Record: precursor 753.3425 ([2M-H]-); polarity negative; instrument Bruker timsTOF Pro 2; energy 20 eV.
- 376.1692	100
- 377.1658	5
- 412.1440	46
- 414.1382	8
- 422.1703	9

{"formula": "C22H23N3O3"}
